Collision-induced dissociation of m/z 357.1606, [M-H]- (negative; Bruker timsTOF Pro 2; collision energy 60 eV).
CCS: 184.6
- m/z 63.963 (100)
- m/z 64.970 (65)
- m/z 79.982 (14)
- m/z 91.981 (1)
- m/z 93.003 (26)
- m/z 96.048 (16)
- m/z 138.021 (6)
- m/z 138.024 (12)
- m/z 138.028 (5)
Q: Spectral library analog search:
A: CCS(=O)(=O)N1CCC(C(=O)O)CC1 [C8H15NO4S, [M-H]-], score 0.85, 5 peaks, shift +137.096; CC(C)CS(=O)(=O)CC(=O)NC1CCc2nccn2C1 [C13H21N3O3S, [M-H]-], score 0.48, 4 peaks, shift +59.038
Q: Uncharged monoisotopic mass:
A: 358.1675
Q: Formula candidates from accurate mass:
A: C14H24FN6O2P (-1.0 ppm), C15H26N4O4S (+1.1 ppm), C12H22N8O5 (-9.6 ppm); 63 CHNOPSFCl formulas within 10 ppm
Q: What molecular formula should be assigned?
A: C15H26N4O4S
Q: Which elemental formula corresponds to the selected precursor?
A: C15H25N4O4S-
Q: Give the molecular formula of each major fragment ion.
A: 93.003 C2H5O2S-, 64.970 HO2S-, 63.963 O2S-
Q: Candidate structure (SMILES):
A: CCN1C(=O)CCC(CNS(=O)(=O)CCOC)C1c1nccn1C
